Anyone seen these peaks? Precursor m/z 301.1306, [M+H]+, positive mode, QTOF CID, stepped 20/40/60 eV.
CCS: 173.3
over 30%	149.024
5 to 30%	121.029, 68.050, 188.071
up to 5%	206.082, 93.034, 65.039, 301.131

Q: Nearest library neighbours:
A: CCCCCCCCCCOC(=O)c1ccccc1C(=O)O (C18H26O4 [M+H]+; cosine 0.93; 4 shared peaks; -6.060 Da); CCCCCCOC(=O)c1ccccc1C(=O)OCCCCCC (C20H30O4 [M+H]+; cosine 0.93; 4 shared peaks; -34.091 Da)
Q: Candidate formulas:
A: C15H16N4O3 (+3.6 ppm), C15H24O2S2 (+5.2 ppm), C15H16F4N2 (-5.5 ppm), C20H16N2O (-9.8 ppm); 37 CHNOPSFCl formulas within 10 ppm
Q: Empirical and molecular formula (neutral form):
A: C15H16N4O3
Q: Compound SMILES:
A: C(=O)(c1ccc(C(=O)O)cc1)N(Cc1cn(C)nn1)C1CC1
